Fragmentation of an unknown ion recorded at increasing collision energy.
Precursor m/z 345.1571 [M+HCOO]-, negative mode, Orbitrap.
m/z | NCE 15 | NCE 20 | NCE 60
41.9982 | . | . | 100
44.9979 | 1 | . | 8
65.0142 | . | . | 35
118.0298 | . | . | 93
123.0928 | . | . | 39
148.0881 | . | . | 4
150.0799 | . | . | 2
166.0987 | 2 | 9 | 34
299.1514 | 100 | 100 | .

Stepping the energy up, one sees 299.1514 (C16H19N4O2-) lose its lead to 41.9982 (CNO-).
Question: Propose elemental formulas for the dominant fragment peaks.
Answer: 299.1514 C16H19N4O2-; 166.0987 C8H12N3O-; 123.0928 C7H11N2-; 118.0298 C7H4NO-; 65.0142 C3HN2-; 41.9982 CNO-
Question: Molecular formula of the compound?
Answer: C16H20N4O2
Question: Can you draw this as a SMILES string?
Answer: COc1ccc(C=NNC(=O)c2cc(C(C)(C)C)[nH]n2)cc1
